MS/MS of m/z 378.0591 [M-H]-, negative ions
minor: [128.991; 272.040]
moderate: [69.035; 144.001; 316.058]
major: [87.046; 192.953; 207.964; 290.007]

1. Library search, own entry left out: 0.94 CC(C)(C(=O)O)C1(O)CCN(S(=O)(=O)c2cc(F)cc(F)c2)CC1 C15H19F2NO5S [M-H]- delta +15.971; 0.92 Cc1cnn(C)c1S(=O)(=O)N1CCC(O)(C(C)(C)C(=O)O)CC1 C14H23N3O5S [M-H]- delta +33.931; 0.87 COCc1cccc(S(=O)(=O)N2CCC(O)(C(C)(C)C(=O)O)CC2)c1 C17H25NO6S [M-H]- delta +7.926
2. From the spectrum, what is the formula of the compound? C15H19ClFNO5S
3. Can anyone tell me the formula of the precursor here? C15H18ClFNO5S-
4. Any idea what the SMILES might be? CC(C)(C(=O)O)C1(O)CCN(S(=O)(=O)c2cc(F)cc(Cl)c2)CC1
5. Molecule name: 2-[1-(3-chloro-5-fluorobenzenesulfonyl)-4-hydroxypiperidin-4-yl]-2-methylpropanoic acid
6. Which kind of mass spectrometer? Bruker timsTOF Pro 2
7. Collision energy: 40 eV
8. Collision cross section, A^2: 184.2
